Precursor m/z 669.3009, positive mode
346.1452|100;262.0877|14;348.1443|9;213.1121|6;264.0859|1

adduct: [2M+Na]+
formula: C17H25NO3S
name: 2,2-dimethyl-N-{3-[(oxane-4-sulfinyl)methyl]phenyl}propanamide
smiles: CC(C)(C)C(=O)Nc1cccc(CS(=O)C2CCOCC2)c1
instrument: Bruker timsTOF Pro 2
collision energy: 40 eV
ccs: 251.3
